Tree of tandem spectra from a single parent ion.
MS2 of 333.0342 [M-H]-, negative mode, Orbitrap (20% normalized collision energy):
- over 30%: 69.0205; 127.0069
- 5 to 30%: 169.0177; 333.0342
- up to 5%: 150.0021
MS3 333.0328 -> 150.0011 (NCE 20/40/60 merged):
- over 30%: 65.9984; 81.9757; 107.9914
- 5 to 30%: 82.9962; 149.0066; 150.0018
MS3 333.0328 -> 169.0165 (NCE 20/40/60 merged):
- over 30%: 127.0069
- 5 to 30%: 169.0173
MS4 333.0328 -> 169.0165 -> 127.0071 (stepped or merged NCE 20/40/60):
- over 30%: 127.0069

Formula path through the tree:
C13H10ClN6OS- -(C6H6ClN5)-> C7H4NOS-
C13H10ClN6OS- -(C6H4N4S)-> C7H6ClN2O- -(C2H2O)-> C5H4ClN2-
Which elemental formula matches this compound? C13H11ClN6OS. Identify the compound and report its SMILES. O=C(CC(c1ccsc1)n1cnnn1)Nc1ccc(Cl)cn1.
